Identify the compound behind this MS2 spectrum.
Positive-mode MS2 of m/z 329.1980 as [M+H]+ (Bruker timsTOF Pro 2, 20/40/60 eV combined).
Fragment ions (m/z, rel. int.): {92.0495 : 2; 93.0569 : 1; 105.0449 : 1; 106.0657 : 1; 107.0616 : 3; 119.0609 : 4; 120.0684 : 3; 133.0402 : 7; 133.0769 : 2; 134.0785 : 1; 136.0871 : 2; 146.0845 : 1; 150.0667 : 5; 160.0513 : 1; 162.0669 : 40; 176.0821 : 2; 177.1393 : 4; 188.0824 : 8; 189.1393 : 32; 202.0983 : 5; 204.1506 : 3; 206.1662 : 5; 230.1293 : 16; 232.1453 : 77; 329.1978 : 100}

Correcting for [M+H]+, the parent compound comes out at 329.1980 - 1.0073 = 328.1907 Da.
Elemental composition C18H24N4O2 (+2.4 ppm, RDBE 9), picked from 30 formulas within 10 ppm.
Taking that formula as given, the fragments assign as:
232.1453 C13H18N3O+, loss of C5H7NO
230.1293 C13H16N3O+, loss of C5H9NO
206.1662 C12H20N3+, loss of C6H5NO2
189.1393 C12H17N2+, loss of C6H8N2O2
188.0824 C10H10N3O+, loss of C8H15NO
162.0669 C8H8N3O+, loss of C10H17NO
133.0402 C7H5N2O+, loss of C11H20N2O
Bond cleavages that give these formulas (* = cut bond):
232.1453 *C(=O)NCc1ccc(N2CCC(C)CC2)nc1
230.1293 *C(=O)NCc1ccc(N2CCC(C)CC2)nc1
206.1662 *NCc1ccc(N2CCC(C)CC2)nc1
189.1393 *Cc1ccc(N2CCC(C)CC2)nc1
Output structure CC1CCN(c2ccc(CNC(=O)NCc3ccco3)cn2)CC1, formula C18H24N4O2.
